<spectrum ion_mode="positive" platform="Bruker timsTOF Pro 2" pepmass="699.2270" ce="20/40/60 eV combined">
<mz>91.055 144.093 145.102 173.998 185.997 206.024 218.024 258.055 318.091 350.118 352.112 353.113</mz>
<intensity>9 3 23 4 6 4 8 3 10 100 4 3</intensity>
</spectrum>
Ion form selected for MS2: [2M+H]+. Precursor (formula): C32H39N6O8S2+. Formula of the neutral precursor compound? C16H19N3O4S. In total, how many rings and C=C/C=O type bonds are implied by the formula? 9. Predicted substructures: ester, methoxy, sulfonamide, benzene ring, piperidine, pyrazole. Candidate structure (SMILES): COC(=O)c1cc(S(=O)(=O)N2CCCC(c3ccccc3)C2)[nH]n1. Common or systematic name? methyl 5-[(3-phenylpiperidin-1-yl)sulfonyl]-1H-pyrazole-3-carboxylate.
